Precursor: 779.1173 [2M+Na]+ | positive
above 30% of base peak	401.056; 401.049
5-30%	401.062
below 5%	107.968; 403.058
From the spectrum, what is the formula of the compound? C15H14N4O6S. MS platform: Bruker timsTOF Pro 2. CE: 20 eV.
